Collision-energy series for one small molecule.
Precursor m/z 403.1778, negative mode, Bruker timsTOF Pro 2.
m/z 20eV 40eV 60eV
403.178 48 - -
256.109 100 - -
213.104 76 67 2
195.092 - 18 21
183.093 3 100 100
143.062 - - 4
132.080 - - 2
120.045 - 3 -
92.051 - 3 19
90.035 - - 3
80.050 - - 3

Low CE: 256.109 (C14H14N3O2-) most intense. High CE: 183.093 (C12H11N2-) most intense.
{"adduct": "[M-H]-", "formula": "C23H24N4O3", "name": "(2S,3S)-N-[(4-acetamidophenyl)methyl]-2-(1-phenyl-1H-pyrazol-4-yl)oxolane-3-carboxamide", "smiles": "CC(=O)Nc1ccc(CNC(=O)C2CCOC2c2cnn(-c3ccccc3)c2)cc1"}
